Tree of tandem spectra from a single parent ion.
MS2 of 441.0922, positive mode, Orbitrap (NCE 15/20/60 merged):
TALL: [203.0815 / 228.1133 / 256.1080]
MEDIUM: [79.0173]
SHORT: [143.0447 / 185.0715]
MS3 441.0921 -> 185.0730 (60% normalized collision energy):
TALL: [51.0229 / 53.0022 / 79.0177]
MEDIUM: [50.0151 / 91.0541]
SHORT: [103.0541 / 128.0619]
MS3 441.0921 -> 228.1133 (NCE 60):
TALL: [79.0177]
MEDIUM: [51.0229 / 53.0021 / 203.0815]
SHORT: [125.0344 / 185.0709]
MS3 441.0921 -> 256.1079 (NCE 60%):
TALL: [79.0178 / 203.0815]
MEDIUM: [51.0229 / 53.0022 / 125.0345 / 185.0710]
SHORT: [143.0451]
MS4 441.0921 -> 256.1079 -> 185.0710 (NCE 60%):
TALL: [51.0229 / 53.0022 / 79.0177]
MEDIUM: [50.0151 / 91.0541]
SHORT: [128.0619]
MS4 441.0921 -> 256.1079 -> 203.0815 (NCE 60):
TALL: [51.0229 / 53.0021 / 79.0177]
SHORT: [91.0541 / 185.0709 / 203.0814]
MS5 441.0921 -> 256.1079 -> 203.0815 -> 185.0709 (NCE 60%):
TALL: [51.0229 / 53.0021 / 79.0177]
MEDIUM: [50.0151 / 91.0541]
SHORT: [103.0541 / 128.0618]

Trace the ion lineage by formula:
C21H22BrN4O2+ -(C8H8BrNO)-> C13H14N3O+
C21H22BrN4O2+ -(C7H8BrN)-> C14H14N3O2+ -(C3H5NO)-> C11H9N2O+
C21H22BrN4O2+ -(C7H8BrN)-> C14H14N3O2+ -(C3H3N)-> C11H11N2O2+ -(H2O)-> C11H9N2O+
Adduct: [M+H]+
Formula: C21H21BrN4O2
Smiles: Cc1cc(Br)ccc1NC(=O)CN(C)C(=O)c1cc(Cc2ccccc2)[nH]n1
